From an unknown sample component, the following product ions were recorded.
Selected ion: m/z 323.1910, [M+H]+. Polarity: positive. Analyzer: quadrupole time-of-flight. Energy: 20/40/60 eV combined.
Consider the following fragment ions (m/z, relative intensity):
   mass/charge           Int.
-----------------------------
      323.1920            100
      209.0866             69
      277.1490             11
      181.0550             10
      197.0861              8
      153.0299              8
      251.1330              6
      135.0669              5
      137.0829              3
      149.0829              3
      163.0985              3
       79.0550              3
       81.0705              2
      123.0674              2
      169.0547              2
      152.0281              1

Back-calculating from [M+H]+, 323.1910 - 1.0073 yields a neutral mass of 322.1837 Da.
Elemental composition C16H26N4OS (+3.1 ppm, RDBE 6), picked from 24 formulas within 10 ppm.
Top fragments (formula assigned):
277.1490 C14H21N4S+, loss of ethanol (C2H6O)
251.1330 C12H19N4S+, loss of C4H8O
209.0866 C9H13N4S+, loss of C7H14O
197.0861 C8H13N4S+, loss of C8H14O
181.0550 C7H9N4S+, loss of C9H18O
149.0829 C7H9N4+, loss of C9H18OS
137.0829 C6H9N4+, loss of C10H18OS
135.0669 C6H7N4+, loss of C10H20OS
Interpreted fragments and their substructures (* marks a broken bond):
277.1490 *C1CC(CCNc2cc(N3CCSCC3)ncn2)C1
209.0866 *CNc1cc(N2CCSCC2)ncn1
197.0861 *Nc1cc(N2CCSCC2)ncn1
With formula C16H26N4OS, the structure that explains the spectrum is CCOC1CC(CCNc2cc(N3CCSCC3)ncn2)C1.
